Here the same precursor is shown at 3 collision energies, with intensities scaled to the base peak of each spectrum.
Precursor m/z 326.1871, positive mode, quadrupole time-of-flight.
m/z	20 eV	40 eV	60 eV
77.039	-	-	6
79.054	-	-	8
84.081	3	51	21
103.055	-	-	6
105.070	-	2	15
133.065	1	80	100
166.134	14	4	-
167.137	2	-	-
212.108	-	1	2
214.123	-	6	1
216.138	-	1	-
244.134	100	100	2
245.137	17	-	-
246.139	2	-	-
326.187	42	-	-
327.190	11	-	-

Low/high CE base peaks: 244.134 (C15H18NO2+) / 133.065 (C9H9O+).
Q: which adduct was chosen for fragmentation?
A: [M+H]+
Q: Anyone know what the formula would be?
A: C19H23N3O2
Q: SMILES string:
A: Cc1cnn(CC2CCCN2C(=O)Cc2ccc3c(c2)CCO3)c1
